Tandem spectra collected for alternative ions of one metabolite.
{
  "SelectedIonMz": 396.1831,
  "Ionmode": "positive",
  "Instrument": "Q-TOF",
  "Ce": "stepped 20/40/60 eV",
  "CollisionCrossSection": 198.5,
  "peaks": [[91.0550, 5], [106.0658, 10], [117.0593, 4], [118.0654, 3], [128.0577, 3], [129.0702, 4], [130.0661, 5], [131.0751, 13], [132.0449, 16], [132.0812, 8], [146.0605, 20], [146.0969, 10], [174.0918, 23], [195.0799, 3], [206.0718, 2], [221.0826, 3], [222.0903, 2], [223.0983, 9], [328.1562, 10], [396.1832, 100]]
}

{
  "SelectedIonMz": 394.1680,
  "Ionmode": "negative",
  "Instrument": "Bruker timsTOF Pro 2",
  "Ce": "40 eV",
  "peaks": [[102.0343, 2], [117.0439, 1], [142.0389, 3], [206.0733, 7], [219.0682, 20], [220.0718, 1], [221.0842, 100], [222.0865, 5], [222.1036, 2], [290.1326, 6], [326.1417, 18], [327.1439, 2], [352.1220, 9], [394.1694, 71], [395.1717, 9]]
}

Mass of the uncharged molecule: 395.1758 from 396.1831 as [M+H]+; 395.1753 from 394.1680 as [M-H]-.
Question: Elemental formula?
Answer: C24H21N5O
Question: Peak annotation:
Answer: from the [M+H]+ precursor, 174.0918 C11H12NO+; 146.0969 C10H12N+; 146.0605 C9H8NO+; 132.0449 C8H6NO+; 131.0751 C9H9N+
Question: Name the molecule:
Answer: N-[3-({[2-(pyridin-4-yl)quinazolin-4-yl]amino}methyl)phenyl]cyclopropanecarboxamide
Question: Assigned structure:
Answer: O=C(Nc1cccc(CNc2nc(-c3ccncc3)nc3ccccc23)c1)C1CC1
